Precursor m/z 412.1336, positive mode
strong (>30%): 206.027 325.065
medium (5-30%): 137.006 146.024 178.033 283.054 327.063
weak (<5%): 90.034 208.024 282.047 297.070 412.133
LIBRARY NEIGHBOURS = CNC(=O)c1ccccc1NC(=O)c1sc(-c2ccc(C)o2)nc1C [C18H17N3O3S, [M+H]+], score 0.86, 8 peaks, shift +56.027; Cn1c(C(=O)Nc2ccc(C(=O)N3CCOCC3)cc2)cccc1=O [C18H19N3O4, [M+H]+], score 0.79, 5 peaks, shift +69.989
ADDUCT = [M+H]+
FORMULA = C21H21N3O4S
FRAGMENTS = 325.065 C17H13N2O3S+; 206.027 C10H8NO2S+; 146.024 C8H4NO2+
GROUPS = amide, benzene ring, morpholine, furan, thiazole
SMILES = Cc1ccc(-c2nc(C)c(C(=O)Nc3ccccc3C(=O)N3CCOCC3)s2)o1
NAME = 4-methyl-2-(5-methylfuran-2-yl)-N-[2-(morpholine-4-carbonyl)phenyl]-1,3-thiazole-5-carboxamide
INSTRUMENT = Bruker timsTOF Pro 2
COLLISION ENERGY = stepped 20/40/60 eV
CCS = 203.8
